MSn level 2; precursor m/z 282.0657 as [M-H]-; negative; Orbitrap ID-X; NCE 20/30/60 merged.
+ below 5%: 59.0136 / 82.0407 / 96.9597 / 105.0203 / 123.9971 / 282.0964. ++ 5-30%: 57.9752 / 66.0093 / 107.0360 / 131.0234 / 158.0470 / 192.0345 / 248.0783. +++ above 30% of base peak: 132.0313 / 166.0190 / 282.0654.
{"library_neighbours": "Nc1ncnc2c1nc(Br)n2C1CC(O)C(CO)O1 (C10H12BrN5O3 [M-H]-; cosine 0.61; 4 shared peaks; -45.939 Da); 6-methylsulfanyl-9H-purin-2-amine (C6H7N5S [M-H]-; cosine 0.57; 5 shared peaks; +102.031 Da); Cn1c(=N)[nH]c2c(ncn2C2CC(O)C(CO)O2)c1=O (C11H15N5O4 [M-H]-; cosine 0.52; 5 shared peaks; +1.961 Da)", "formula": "C10H13N5O3S", "fragments": "248.0783 C10H10N5O3-, 192.0345 C7H6N5S-, 166.0190 C5H4N5S-, 132.0313 C5H2N5-, 131.0234 C5HN5-", "smiles": "Nc1nc(S)c2ncn(C3CC(O)C(CO)O3)c2n1"}
